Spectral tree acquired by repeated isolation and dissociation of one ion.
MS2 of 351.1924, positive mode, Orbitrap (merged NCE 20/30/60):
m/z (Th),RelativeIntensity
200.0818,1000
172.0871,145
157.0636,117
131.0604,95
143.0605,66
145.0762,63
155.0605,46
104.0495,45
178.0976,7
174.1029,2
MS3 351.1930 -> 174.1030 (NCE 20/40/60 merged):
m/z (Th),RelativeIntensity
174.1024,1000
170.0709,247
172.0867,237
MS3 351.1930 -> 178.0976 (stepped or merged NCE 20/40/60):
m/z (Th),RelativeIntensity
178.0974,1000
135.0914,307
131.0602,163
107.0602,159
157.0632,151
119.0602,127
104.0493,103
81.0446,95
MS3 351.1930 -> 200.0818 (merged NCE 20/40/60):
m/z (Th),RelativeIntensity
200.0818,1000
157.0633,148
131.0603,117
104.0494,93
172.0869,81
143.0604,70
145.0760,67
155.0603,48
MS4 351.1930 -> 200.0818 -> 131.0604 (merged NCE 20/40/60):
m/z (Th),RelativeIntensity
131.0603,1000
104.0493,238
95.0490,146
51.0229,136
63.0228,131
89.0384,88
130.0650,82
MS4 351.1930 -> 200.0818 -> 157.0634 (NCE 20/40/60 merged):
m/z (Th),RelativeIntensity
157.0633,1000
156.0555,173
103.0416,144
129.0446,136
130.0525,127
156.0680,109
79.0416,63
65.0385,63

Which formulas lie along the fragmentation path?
C19H23N6O+ -(C9H11N3O)-> C10H12N3+
C19H23N6O+ -(C10H11N3)-> C9H12N3O+
C19H23N6O+ -(C8H13N3)-> C11H10N3O+ -(C3H3NO)-> C8H7N2+
C19H23N6O+ -(C8H13N3)-> C11H10N3O+ -(C2H3O)-> C9H7N3+
1. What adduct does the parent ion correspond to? [M+H]+
2. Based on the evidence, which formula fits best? C19H22N6O
3. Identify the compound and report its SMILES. C(=O)(c1ccc(Nc2ccn(C)n2)cc1)N1CCC(c2ncc[nH]2)CC1
